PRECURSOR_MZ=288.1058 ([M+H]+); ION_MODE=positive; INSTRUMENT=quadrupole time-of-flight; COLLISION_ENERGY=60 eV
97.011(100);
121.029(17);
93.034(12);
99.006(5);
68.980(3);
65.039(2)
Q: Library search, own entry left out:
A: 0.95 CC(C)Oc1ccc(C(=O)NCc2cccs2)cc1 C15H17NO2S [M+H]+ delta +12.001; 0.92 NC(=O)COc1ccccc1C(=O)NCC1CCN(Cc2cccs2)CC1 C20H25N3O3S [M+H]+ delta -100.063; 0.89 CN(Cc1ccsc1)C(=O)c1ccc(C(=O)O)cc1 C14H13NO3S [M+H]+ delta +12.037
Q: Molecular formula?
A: C16H17NO2S
Q: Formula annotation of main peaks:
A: 121.029 C7H5O2+, 97.011 C5H5S+, 93.034 C6H5O+
Q: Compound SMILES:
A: O=C(NCc1cccs1)c1ccc(OCC2CC2)cc1
